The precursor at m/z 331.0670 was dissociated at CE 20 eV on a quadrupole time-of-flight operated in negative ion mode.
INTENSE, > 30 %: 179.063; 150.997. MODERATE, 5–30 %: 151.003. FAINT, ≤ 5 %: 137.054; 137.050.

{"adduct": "[M-H]-", "neutral_mass": "332.0743", "candidate_formulas": "C15H13FN4O2S (-0.1 ppm), C12H14F2N4O3S (-3.6 ppm), C11H9FN10S (+7.9 ppm); 88 CHNOPSFCl formulas within 10 ppm", "formula": "C15H13FN4O2S", "smiles": "CC(=O)Nc1ccc(F)c(NCc2noc(-c3ccsc3)n2)c1"}
